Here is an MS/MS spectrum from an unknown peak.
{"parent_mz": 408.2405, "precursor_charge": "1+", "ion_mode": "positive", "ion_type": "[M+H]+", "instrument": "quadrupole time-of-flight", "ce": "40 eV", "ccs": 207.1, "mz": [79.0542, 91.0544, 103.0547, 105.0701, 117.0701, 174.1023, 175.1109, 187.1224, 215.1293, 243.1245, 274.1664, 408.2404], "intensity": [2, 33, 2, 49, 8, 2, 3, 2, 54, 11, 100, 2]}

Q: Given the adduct [M+H]+, what is the neutral mass? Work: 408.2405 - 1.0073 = 407.2332 Da.
48 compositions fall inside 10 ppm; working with C23H29N5O2 (+2.7 ppm; RDBE 12).
Explaining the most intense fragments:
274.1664 C14H20N5O+, loss of C9H10O
243.1245 C13H15N4O+, loss of C10H15NO
215.1293 C12H15N4+, loss of C11H15NO2
175.1109 C12H15O+, loss of C11H15N5O
117.0701 C9H9+, loss of C14H21N5O2
105.0701 C8H9+, loss of C15H21N5O2
91.0544 C7H7+, loss of C16H23N5O2; benzyl/tropylium
Bond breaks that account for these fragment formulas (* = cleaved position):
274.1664 *N(C)C(=O)Cc1c(C)nn(-c2nc(C)cc(C)n2)c1C
243.1245 *C(=O)Cc1c(C)nn(-c2nc(C)cc(C)n2)c1C
215.1293 *Cc1c(C)nn(-c2nc(C)cc(C)n2)c1C
117.0701 *CCC(*)c1ccccc1
Correct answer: Cc1cc(C)nc(-n2nc(C)c(CC(=O)N(C)C(CCO)c3ccccc3)c2C)n1 with formula C23H29N5O2
